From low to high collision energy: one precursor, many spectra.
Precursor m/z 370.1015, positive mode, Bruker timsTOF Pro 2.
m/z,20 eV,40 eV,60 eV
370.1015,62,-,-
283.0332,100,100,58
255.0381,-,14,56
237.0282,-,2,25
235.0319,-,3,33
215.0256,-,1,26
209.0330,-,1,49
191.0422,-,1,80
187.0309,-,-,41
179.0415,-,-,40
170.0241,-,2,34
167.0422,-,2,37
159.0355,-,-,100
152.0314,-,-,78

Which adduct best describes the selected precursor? [M+H]+. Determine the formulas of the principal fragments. 283.0332 C12H6F3N2O3+; 255.0381 C11H6F3N2O2+; 237.0282 C13H5N2O3+; 235.0319 C11H5F2N2O2+; 215.0256 C11H4FN2O2+; 209.0330 C10H4F3N2+; 170.0241 C10H4NO2+. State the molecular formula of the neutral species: C16H14F3N3O4. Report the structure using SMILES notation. O=C(O)c1cnn(-c2ccc(C(=O)N3CCOCC3)cc2)c1C(F)(F)F.
